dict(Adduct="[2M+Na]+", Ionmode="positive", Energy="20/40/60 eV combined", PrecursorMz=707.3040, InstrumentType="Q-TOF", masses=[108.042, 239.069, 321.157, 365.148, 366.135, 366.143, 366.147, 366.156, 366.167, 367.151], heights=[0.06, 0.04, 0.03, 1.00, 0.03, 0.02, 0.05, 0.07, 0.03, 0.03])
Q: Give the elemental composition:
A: C19H22N2O4
Q: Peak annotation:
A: 365.148 C19H22N2NaO4+; 321.157 C18H22N2NaO2+; 239.069 C13H12NaO3+; 108.042 C4H7NNaO+
Q: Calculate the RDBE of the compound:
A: 10
Q: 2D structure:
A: Cc1noc(C)c1N(C)C(=O)CC1(C(=O)O)CCCc2ccccc21
